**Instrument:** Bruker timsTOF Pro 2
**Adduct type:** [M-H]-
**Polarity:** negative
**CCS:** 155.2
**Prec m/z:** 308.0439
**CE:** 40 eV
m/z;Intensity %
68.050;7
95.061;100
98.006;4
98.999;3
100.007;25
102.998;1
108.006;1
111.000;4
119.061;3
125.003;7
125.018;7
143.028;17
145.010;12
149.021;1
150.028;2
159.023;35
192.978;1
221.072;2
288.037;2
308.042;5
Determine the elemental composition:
C9H10F3N5O2S
State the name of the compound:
1,4-dimethyl-N-[3-(trifluoromethyl)-1H-pyrazol-4-yl]-1H-pyrazole-5-sulfonamide
SMILES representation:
Cc1cnn(C)c1S(=O)(=O)Nc1c[nH]nc1C(F)(F)F
